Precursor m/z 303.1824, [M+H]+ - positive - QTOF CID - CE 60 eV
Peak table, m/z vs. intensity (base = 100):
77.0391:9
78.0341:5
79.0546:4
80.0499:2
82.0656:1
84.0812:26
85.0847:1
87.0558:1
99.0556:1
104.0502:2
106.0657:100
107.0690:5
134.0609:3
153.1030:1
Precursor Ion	C16H23N4O2+
Formula	C16H22N4O2
Rdbe	8
Smiles	O=C(CCc1ccncc1)N1CCCC(N2CCNC2=O)C1
